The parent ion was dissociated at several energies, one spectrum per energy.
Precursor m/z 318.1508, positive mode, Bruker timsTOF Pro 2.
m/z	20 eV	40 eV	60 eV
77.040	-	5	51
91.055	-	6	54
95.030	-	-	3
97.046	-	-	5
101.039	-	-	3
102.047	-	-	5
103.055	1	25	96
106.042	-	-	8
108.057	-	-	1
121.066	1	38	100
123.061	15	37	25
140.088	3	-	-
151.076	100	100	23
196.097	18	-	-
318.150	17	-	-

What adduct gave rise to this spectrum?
[M+H]+
Formula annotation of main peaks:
196.097 C10H14NO3+, 123.061 C8H8F+
Based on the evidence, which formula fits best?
C18H20FNO3
Proposed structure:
COc1ccc(CC(=O)NC(C)c2cccc(F)c2)c(OC)c1
